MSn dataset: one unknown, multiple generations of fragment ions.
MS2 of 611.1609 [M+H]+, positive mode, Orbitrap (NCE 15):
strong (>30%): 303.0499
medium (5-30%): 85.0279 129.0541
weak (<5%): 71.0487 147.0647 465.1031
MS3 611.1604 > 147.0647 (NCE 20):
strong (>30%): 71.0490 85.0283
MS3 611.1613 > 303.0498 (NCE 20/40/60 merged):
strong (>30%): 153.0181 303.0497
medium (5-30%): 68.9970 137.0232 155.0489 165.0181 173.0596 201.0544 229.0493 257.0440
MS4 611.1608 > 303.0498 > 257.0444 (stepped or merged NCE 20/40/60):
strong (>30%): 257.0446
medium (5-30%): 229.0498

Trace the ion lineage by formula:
C27H31O16+ -(C21H20O12)-> C6H11O4+
C27H31O16+ -(C12H20O9)-> C15H11O7+ -(CH2O2)-> C14H9O5+
{"formula": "C27H30O16", "smiles": "CC1OC(OCC2OC(Oc3c(-c4ccc(O)c(O)c4)oc4cc(O)cc(O)c4c3=O)C(O)C(O)C2O)C(O)C(O)C1O", "name": "RUTIN", "reported_from": "Hypericum perforatum, Styphnolobium japonicum and others"}
